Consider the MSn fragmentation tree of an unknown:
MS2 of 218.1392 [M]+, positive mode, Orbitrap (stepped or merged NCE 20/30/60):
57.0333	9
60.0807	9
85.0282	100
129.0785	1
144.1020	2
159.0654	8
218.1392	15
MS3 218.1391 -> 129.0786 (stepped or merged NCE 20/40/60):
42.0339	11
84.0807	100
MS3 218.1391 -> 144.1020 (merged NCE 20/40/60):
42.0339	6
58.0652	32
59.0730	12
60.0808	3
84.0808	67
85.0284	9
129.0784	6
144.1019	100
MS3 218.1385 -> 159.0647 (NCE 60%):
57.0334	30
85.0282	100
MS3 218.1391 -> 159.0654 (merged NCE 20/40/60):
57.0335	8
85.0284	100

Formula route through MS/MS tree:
C10H20NO4+ -(C4H9O2)-> C6H11NO2+
C10H20NO4+ -(C3H6O2)-> C7H14NO2+
C10H20NO4+ -(C3H9N)-> C7H11O4+
C10H20NO4+ -(C3H9N)-> C7H11O4+
formula	C10H20NO4+
class	Lipids and lipid-like molecules > Fatty Acyls > Fatty acid esters
smiles	CCC(=O)OC(CC(=O)O)C[N+](C)(C)C
name	Propionyl-L-Carnitine
